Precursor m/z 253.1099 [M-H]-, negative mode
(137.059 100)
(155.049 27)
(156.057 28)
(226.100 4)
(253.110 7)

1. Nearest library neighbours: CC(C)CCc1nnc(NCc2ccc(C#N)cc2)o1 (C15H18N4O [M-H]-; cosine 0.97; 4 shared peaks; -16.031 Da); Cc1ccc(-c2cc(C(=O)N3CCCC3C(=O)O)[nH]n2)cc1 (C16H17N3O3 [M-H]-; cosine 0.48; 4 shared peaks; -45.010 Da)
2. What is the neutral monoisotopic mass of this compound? 254.1168
3. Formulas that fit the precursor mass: C6H16ClFN8 (+0.5 ppm), C14H14N4O (+1.6 ppm), C11H15FN4O2 (-2.9 ppm), C7H11FN10 (+7.7 ppm), C11H20F2O2S (+7.7 ppm); 15 CHNOPSFCl formulas within 10 ppm
4. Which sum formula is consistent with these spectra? C14H14N4O
5. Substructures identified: nitrile, benzene ring
6. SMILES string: N#Cc1ccc(CNc2nnc(CC3CC3)o2)cc1
7. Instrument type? Bruker timsTOF Pro 2
8. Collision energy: stepped 20/40/60 eV
9. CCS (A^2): 178.7
